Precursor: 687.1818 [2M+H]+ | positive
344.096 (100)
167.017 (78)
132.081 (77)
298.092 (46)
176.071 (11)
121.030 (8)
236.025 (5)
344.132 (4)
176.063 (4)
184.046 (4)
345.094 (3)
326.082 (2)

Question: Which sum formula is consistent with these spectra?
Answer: C18H17NO4S
Question: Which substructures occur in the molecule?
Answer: carboxylic acid, amide, benzene ring
Question: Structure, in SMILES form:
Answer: CS(=O)c1ccc(C(=O)N2Cc3ccccc3CC2C(=O)O)cc1
Question: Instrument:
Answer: Bruker timsTOF Pro 2
Question: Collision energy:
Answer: 40 eV
Question: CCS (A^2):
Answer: 248.3
